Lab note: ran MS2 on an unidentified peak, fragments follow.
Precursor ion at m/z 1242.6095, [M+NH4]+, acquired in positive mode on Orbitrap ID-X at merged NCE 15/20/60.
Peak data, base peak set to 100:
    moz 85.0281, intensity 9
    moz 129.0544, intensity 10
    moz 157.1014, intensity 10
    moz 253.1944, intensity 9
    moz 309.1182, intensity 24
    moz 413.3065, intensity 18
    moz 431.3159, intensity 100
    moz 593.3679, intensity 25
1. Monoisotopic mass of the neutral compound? 1224.5775
2. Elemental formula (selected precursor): C57H96NO28+
3. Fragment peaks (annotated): 593.3679 C33H53O9+, 309.1182 C12H21O9+, 129.0544 C6H9O3+
4. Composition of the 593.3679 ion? C33H53O9+
5. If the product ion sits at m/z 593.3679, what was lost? C24H43NO19
6. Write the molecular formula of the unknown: C57H92O28
7. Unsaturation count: 12
8. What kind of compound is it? Steroidal glycosides
9. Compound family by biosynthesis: Terpenoids; Steroids; Furostane steroids
10. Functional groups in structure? alcohol; glycoside; steroid-type tetracycle
11. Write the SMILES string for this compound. CC1OC(OC2C(CO)OC(OC3CCC4(C)C(=CCC5C4CCC4(C)C5CC5OC6(CCC(C)(COC7OC(CO)C(O)C(O)C7O)O6)C(C)C54)C3)C(OC3OC(CO)C(O)C(OC4OC(CO)C(O)C(O)C4O)C3O)C2O)C(O)C(O)C1O
